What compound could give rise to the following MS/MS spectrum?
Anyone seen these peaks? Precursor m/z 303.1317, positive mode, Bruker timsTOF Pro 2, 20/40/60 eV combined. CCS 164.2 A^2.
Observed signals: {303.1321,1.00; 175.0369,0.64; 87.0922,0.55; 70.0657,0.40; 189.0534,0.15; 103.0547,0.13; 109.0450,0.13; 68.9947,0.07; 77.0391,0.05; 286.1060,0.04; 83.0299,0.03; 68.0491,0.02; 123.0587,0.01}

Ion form [M+H]+; neutral M computed as 303.1317 - 1.0073 = 302.1244.
At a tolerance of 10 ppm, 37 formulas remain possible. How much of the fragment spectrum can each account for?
C14H17F3N2O2 +0.7 ppm, 100%
C7H17F3N8S -1.6 ppm, 92%
C9H15FN8O3 -2.3 ppm, 97%
C12H22N4OS2 +3.0 ppm, 96%
C10H13F3N8 +9.6 ppm, 91%
m/z 68.9947 -> CF3+ (from C14H17F3N2O2); no match within C9H15FN8O3.
Taking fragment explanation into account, C14H17F3N2O2 ranks highest (+0.7 ppm; RDBE 6).
Annotated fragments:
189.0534 C9H8F3O+, loss of C5H10N2O
175.0369 C8H6F3O+, loss of C6H12N2O
103.0547 C8H7+, loss of C6H11F3N2O2
87.0922 C4H11N2+, loss of C10H7F3O2
70.0657 C4H8N+, loss of C10H10F3NO2; pyrrolinium (proline/pyrrolidine immonium)
Likely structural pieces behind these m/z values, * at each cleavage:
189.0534 *CCc1ccc(OC(F)(F)F)cc1
175.0369 *Cc1ccc(OC(F)(F)F)cc1
103.0547 *CCc1ccc(*)cc1
87.0922 *N1CCC(N)C1
The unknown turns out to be 1-[(3R)-3-aminopyrrolidin-1-yl]-3-[4-(trifluoromethoxy)phenyl]propan-1-one; its formula is C14H17F3N2O2 and its SMILES is FC(F)(F)Oc1ccc(CCC(=O)N2CCC(N)C2)cc1.
